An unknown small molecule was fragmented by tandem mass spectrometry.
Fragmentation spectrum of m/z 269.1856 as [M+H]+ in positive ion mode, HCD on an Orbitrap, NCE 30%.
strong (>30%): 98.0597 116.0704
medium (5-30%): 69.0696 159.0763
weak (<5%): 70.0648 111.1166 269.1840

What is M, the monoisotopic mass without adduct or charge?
268.1787
Precursor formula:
C14H25N2O3+
Assign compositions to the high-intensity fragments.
159.0763 C6H11N2O3+, 116.0704 C5H10NO2+, 98.0597 C5H8NO+
Give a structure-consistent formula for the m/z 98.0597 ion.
C5H8NO+
The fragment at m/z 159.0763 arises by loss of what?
C8H14
What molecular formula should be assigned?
C14H24N2O3
IHD?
4
List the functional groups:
carboxylic acid; urea
Canonical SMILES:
C(=O)(NC1CC(C(=O)O)C1)NC(C)C1CCCCC1
